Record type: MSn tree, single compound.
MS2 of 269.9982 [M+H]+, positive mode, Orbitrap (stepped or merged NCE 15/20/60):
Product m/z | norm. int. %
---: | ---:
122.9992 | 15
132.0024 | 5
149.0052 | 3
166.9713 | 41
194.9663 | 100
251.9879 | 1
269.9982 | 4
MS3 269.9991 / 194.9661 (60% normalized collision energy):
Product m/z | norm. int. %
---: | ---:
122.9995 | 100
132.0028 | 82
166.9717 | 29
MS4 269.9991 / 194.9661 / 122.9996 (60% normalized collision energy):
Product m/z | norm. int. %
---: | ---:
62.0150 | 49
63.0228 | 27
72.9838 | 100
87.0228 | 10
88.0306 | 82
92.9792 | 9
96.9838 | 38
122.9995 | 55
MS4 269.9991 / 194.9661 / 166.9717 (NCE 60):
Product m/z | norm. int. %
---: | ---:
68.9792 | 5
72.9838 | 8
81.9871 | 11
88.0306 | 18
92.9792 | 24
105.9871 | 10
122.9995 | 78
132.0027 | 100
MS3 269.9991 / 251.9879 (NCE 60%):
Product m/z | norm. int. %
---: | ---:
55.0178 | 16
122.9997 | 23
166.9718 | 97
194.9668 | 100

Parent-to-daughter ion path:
C11H9ClNO3S+, minus C2H5NO2 gives C9H4ClOS+, minus CO gives C8H4ClS+
C11H9ClNO3S+, minus H2O gives C11H7ClNO2S+
- Give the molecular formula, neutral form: C11H8ClNO3S
- Structure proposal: O=C(O)CNC(=O)c1sc2ccccc2c1Cl
- Which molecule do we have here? [(3-Chloro-benzo[b]thiophene-2-carbonyl)-amino]-acetic acid
